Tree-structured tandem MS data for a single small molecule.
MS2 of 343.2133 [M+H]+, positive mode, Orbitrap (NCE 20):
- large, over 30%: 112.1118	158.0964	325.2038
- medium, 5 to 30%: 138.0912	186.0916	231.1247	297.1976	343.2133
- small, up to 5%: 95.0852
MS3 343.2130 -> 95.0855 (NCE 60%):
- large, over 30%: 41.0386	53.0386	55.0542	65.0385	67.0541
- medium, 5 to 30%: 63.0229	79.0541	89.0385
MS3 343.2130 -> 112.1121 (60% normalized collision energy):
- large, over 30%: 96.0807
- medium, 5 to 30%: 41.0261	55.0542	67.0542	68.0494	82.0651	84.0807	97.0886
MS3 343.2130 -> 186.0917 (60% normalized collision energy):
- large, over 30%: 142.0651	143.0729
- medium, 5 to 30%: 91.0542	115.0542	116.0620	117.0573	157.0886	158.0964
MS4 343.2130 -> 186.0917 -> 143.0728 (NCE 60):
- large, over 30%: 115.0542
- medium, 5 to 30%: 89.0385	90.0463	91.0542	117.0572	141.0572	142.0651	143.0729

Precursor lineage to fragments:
C19H27N4O2+ -(C12H16N4O2)-> C7H11+
C19H27N4O2+ -(C12H13N3O2)-> C7H14N+
1. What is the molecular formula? C19H26N4O2
2. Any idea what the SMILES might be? Cc1ccc(-n2nnc(CC(=O)N3CCCC3C(C)(C)O)c2C)cc1
